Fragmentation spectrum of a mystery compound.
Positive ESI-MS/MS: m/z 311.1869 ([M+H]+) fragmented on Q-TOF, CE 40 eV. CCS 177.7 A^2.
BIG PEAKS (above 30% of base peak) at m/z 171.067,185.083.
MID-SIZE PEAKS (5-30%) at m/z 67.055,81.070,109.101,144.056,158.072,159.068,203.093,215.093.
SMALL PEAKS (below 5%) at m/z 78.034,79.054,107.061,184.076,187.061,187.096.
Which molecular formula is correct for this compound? C18H22N4O. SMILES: N#Cc1c(N2CCOC3(CCCCCC3)C2)nc2ccccn12.
